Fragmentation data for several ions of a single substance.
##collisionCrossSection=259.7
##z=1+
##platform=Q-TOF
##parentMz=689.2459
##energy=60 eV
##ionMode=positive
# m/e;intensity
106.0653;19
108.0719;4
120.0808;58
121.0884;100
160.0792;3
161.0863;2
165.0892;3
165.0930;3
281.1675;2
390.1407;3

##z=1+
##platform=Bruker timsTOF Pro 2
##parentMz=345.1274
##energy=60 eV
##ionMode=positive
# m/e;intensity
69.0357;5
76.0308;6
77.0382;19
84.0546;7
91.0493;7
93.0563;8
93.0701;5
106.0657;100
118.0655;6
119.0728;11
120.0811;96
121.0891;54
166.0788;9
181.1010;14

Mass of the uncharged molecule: 344.1193 from 689.2459 as [2M+H]+, 344.1201 from 345.1274 as [M+H]+.
{"formula": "C18H20N2O3S", "fragments": "from the [M+H]+ precursor, 121.0891 C8H11N+; 120.0811 C8H10N+; 119.0728 C8H9N+; 106.0657 C7H8N+; 77.0382 C6H5+", "smiles": "Cc1ccc(NS(=O)(=O)c2ccc(NC(=O)C3CC3)cc2)c(C)c1"}
